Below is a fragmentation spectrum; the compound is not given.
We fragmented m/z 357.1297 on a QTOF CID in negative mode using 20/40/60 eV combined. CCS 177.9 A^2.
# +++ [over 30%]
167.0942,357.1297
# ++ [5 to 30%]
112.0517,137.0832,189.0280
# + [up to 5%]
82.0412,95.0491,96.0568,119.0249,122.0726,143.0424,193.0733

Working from [M-H]-: M = 357.1297 + 1.0073 = 358.1370 Da.
Formula: C14H17F3N6O2, +1.3 ppm, RDBE 8 (one of 91 candidates at 10 ppm).
What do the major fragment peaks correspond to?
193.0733 C8H9N4O2-, loss of C6H7F3N2
189.0280 C7H4F3N2O-, loss of C7H12N4O
167.0942 C7H11N4O-, loss of C7H5F3N2O
137.0832 C6H9N4-, loss of C8H7F3N2O2
112.0517 C4H6N3O-, loss of C10H10F3N3O
Structure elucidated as Cc1n[nH]c(C2OCCC2NC(=O)Cn2nc(C(F)(F)F)cc2C)n1; its formula is C14H17F3N6O2.
